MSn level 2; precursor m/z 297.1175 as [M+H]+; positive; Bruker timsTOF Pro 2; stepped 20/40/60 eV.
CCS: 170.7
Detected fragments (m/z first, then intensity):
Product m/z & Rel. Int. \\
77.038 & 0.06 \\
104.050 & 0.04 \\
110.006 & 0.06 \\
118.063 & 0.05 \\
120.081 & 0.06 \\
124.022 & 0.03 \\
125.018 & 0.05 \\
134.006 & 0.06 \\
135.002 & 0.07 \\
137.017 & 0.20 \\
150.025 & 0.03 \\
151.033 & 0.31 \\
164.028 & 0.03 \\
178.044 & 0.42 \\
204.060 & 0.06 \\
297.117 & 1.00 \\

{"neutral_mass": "296.1096", "precursor_ion": "C16H17N4S+", "fragments": "178.044 C8H8N3S+, 137.017 C6H5N2S+, 135.002 C6H3N2S+", "diagnostic_ions": "77.038 = phenyl", "formula": "C16H16N4S", "rdbe": "11", "groups": "aniline nitrogen, benzene ring, piperazine, thiophene, pyrimidine", "smiles": "c1ccc(N2CCN(c3ncnc4sccc34)CC2)cc1"}
